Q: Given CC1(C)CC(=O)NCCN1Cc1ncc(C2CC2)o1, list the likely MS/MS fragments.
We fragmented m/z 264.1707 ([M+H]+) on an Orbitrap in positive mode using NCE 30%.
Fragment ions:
67.054	161
83.049	36
86.060	77
99.055	41
110.060	22
113.107	33
122.060	999
126.091	481
155.118	186
165.102	21
179.118	54
207.113	30
222.160	54
246.160	29
264.171	31
